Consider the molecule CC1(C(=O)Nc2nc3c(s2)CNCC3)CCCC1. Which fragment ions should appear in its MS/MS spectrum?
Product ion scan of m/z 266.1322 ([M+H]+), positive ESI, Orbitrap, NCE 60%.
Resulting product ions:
strong (>30%): 55.0543 [C4H7+] 83.0856 [C6H11+]
